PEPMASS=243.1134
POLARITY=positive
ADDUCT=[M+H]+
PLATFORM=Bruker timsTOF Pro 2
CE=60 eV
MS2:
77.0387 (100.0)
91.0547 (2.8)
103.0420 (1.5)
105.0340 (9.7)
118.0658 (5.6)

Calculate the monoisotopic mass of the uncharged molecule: 242.1055
Proposed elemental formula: C14H14N2O2
Ring/double-bond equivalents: 9
Annotation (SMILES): COc1cccc(N(C)C(=O)c2ccccc2)n1
